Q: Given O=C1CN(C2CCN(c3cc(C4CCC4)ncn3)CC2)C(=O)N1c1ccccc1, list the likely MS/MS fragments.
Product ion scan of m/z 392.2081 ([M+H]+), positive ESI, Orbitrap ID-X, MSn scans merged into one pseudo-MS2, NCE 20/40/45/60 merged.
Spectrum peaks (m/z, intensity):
mz,RA
392.208,100
364.177,68
134.071,61
188.118,51
78.034,25
51.023,13
160.087,12
68.049,8
54.034,7
215.082,5
216.150,4
80.049,4
149.023,3
56.049,2
105.045,2
67.054,2
243.113,2
